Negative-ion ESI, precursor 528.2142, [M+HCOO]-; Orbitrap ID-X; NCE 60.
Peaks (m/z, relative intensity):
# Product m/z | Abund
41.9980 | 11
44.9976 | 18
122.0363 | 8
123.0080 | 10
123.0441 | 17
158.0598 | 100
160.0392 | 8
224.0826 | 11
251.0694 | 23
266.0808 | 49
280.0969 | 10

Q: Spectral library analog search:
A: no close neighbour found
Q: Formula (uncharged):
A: C29H29N3O4
Q: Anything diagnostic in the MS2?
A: 41.9980 = cyanate
Q: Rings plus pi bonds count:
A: 17
Q: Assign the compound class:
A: Organoheterocyclic compounds > Isoquinolines and derivatives > Isoquinolones and derivatives
Q: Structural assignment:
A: COc1ccc(C2C(C(=O)NCCc3c[nH]c4ccccc34)c3ccccc3C(=O)N2C)cc1OC
